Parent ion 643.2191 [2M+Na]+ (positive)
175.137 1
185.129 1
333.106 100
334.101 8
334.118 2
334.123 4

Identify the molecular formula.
C13H13F3N6
Which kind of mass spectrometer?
Bruker timsTOF Pro 2
Energy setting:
stepped 20/40/60 eV
Collision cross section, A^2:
256.7
